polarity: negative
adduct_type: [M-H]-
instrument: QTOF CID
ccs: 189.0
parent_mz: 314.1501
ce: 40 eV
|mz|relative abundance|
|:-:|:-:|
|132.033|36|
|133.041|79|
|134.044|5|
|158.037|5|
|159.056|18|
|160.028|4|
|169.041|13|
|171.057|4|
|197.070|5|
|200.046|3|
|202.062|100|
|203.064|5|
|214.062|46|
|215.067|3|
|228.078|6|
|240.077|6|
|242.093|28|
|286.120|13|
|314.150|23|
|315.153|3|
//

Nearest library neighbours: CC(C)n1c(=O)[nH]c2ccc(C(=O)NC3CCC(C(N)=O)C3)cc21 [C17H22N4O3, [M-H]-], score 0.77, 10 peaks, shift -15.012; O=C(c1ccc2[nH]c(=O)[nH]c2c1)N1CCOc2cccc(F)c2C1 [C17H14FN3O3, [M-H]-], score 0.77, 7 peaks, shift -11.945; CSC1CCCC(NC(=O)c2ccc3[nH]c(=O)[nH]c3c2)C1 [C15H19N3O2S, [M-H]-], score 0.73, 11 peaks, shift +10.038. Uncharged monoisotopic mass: 315.1583. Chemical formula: C17H21N3O3. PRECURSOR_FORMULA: C17H20N3O3-. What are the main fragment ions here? 286.120 C15H16N3O3-, 242.093 C13H12N3O2-, 240.077 C13H10N3O2-, 228.078 C12H10N3O2-, 214.062 C11H8N3O2-, 202.062 C10H8N3O2-, 133.041 C7H5N2O-, 132.033 C7H4N2O-. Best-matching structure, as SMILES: c1cc2[nH]c(=O)[nH]c2cc1C(=O)NC1CC(OCC)C12CCC2.
